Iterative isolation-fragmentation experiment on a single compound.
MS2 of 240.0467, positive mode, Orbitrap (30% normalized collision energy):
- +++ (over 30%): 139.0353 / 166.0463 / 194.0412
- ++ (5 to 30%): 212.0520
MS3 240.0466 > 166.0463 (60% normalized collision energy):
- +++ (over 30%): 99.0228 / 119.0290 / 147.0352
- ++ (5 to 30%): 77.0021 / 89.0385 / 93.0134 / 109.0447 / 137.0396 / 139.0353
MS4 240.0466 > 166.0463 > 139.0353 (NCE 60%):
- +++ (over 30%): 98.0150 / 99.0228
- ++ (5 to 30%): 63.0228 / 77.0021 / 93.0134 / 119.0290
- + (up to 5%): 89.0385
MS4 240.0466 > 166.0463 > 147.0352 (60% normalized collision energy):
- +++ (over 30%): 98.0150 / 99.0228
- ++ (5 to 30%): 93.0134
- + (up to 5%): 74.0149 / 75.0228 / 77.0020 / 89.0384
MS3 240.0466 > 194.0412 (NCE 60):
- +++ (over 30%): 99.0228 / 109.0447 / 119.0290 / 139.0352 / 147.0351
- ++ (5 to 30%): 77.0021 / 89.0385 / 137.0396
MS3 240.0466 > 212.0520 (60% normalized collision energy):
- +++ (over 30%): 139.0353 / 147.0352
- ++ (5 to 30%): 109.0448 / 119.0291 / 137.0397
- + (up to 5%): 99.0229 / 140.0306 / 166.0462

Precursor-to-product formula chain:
C11H8F2NO3+ -(C2H2O3)-> C9H6F2N+ -(CHN)-> C8H5F2+
C11H8F2NO3+ -(CH2O2)-> C10H6F2NO+
C11H8F2NO3+ -(CO)-> C10H8F2NO2+
{"adduct": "[M+H]+", "formula": "C11H7F2NO3", "smiles": "O=C(O)Cc1coc(-c2ccc(F)c(F)c2)n1"}
